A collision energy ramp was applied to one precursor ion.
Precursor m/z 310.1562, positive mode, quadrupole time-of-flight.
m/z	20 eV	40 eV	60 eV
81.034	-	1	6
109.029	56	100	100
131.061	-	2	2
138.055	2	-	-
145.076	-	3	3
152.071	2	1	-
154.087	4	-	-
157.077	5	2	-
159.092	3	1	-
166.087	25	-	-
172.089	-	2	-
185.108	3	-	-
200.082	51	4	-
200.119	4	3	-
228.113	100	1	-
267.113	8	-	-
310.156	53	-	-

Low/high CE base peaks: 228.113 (C13H14N3O+) / 109.029 (C6H5O2+).
1. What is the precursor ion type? [M+H]+
2. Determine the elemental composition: C18H19N3O2
3. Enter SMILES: Cc1ccoc1C(=O)N1CCCN(c2ccccc2C#N)CC1
4. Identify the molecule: 2-[4-(3-methylfuran-2-carbonyl)-1,4-diazepan-1-yl]benzonitrile
